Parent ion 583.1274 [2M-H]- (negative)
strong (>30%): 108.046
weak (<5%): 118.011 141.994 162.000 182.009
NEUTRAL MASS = 292.0671
FORMULA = C11H11F3N2O4
SMILES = O=C(O)CC(NC(=O)c1cc(C2CC2)on1)C(F)(F)F
INSTRUMENT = Bruker timsTOF Pro 2
COLLISION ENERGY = 60 eV
CCS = 210.2
